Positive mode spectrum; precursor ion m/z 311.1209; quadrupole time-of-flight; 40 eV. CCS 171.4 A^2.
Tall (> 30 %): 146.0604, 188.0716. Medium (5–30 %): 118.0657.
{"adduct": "[M+H]+", "candidate_formulas": "C10H19F5N2OS (-0.7 ppm), C15H16F2N2O3 (+2.3 ppm), C10H19FN4O4S (+8.1 ppm), C10H14F4N6O (-9.3 ppm), C21H14N2O (+9.7 ppm); 44 CHNOPSFCl formulas within 10 ppm", "formula": "C15H16F2N2O3", "smiles": "C1(OC(F)F)CN(C(=O)c2ccc3c(c2)CCN3C(C)=O)C1"}
